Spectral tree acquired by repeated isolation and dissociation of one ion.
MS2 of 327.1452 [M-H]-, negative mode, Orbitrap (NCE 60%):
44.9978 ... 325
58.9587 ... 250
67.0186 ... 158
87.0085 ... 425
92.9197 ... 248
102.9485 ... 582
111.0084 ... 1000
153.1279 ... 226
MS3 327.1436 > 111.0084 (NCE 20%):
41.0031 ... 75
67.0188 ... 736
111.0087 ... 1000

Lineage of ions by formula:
C16H23O7- -(C11H20O4)-> C5H3O3-
Elemental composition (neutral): C16H24O7. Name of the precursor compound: 2-hydroxy-2-[2-oxo-2-[(4,7,7-trimethyl-3-bicyclo[2.2.1]heptanyl)oxy]ethyl]butanedioic acid. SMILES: CC1(C)C2CCC1(C)C(OC(=O)CC(O)(CC(=O)O)C(=O)O)C2.
